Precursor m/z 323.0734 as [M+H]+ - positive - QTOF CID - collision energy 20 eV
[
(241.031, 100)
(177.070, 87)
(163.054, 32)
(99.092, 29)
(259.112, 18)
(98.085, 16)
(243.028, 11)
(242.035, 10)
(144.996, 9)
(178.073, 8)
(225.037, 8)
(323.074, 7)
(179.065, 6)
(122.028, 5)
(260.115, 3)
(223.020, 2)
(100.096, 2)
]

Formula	C11H18N2O5S2
Precursor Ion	C11H19N2O5S2+
Groups	sulfonamide, furan
Smiles	Cc1ccc(S(=O)(=O)N2CCCN(S(C)(=O)=O)CC2)o1
